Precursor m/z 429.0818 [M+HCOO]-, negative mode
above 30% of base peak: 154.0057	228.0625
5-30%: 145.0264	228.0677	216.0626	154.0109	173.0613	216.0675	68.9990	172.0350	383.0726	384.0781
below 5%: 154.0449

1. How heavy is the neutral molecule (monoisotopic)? 384.0852
2. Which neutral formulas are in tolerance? C18H16ClF3N2O2 (-4.3 ppm), C12H22FN4O3PS2 (-4.9 ppm), C10H18F5N4O2PS (+7.2 ppm); 186 CHNOPSFCl formulas within 10 ppm
3. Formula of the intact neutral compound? C18H16ClF3N2O2
4. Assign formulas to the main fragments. 154.0057 C7H5ClNO-; 145.0264 C7H4F3-
5. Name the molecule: 3-[(4-chlorophenyl)formamido]-N-{[3-(trifluoromethyl)phenyl]methyl}propanamide
6. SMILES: O=C(CCNC(=O)c1ccc(Cl)cc1)NCc1cccc(C(F)(F)F)c1
7. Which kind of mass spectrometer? Bruker timsTOF Pro 2
8. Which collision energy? 40 eV
9. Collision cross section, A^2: 190.7
